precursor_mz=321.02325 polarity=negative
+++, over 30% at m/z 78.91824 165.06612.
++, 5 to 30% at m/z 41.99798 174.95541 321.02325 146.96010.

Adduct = [M-H]-
Formula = C14H15BrN2O2
Fragments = 78.91824 Br-; 41.99798 CNO-
Rdbe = 8
Smiles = n1(C)cccc1C(O)CNC(=O)c1ccccc1Br
Instrument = Orbitrap ID-X
Collision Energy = merged NCE 20/30/60
